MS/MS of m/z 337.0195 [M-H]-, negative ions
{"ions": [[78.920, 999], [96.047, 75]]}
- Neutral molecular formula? C14H15BrN2O3
- Predicted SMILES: Cc1nc(C)c(C(=O)NC(CO)c2ccc(Br)cc2)o1
- What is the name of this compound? N-[1-(4-bromophenyl)-2-hydroxyethyl]-2,4-dimethyl-1,3-oxazole-5-carboxamide
- Instrument: Bruker timsTOF Pro 2
- Collision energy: 60 eV
- Collision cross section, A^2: 174.8
